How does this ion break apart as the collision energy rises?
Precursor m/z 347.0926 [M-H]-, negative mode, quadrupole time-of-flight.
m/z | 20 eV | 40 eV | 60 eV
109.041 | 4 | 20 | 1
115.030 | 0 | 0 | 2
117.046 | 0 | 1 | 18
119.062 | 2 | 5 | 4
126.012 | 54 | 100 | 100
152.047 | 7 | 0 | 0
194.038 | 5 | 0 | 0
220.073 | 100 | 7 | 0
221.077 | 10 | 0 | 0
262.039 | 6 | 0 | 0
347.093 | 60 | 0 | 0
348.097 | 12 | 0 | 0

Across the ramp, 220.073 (C10H10N3O3-) is the base peak at the low end and 126.012 (C6H5ClN-) at the high end.
fragments: 220.073 C10H10N3O3-; 126.012 C6H5ClN-; 109.041 C5H5N2O-
formula: C16H17ClN4O3
smiles: Cn1nc(C(=O)NCCCC(=O)Nc2ccc(Cl)cc2)ccc1=O
